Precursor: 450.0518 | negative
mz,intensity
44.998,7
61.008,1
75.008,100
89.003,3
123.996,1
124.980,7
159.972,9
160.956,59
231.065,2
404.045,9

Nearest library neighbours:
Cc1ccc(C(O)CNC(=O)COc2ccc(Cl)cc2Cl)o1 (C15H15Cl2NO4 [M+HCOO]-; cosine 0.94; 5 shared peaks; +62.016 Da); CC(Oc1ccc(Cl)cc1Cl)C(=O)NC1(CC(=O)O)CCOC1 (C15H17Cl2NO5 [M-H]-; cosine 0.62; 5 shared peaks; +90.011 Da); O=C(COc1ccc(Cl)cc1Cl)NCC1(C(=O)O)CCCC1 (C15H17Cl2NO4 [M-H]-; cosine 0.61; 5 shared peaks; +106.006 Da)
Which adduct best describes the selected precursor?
[M+HCOO]-
What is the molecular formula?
C20H17Cl2NO4
Formula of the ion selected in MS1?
C21H18Cl2NO6-
Structure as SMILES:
O=C(COc1ccc(Cl)cc1Cl)NCC(O)c1ccc(-c2ccco2)cc1
What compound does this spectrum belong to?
2-(2,4-dichlorophenoxy)-N-{2-[4-(furan-2-yl)phenyl]-2-hydroxyethyl}acetamide
Instrument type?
Orbitrap ID-X, MSn scans merged into one pseudo-MS2
Energy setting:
NCE 15/20/40/60 merged
